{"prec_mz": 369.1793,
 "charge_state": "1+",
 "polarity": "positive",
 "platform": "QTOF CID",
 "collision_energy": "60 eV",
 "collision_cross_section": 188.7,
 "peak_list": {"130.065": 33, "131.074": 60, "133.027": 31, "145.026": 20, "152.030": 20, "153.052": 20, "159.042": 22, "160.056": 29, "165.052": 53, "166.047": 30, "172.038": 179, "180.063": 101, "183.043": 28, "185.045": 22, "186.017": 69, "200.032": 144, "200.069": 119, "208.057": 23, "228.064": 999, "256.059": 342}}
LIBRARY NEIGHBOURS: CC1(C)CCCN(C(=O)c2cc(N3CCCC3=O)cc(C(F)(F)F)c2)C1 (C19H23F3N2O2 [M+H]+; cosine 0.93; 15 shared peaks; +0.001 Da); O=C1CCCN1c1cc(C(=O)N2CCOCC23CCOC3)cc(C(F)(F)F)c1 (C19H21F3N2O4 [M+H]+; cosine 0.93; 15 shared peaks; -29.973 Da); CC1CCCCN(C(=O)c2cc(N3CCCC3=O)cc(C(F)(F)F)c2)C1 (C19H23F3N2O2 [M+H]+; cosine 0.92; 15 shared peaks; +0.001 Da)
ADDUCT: [M+H]+
CANDIDATE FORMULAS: C19H23F3N2O2 (+2.3 ppm), C13H28N4O6S (-2.5 ppm), C18H34Cl2OS (+3.5 ppm), C18H29N2O2PS (+8.9 ppm); 68 CHNOPSFCl formulas within 10 ppm
FORMULA: C19H23F3N2O2
FRAGMENTS: 256.059 C12H9F3NO2+; 228.064 C11H9F3NO+; 200.069 C10H9F3N+; 200.032 C9H5F3NO+; 172.038 C8H5F3N+
GROUPS: amide, lactam, benzene ring, piperidine, trifluoromethyl
SMILES: CC1CCCC(C)N1C(=O)c1cc(N2CCCC2=O)cc(C(F)(F)F)c1
